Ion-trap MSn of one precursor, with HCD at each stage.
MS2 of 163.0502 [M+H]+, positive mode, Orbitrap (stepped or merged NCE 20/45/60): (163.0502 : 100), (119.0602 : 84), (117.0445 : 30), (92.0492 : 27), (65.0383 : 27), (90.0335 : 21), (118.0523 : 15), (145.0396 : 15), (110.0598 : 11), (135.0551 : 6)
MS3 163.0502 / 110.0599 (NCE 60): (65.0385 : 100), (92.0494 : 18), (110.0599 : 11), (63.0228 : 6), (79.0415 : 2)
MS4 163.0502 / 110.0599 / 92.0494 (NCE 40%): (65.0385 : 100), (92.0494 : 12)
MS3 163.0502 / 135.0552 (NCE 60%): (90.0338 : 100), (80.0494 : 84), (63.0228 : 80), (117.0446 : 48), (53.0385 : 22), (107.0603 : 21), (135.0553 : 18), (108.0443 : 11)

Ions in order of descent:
C8H7N2O2+, minus CO gives C7H7N2O+
{"formula": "C8H6N2O2", "smiles": "O=C(O)c1c[nH]c2ncccc12"}
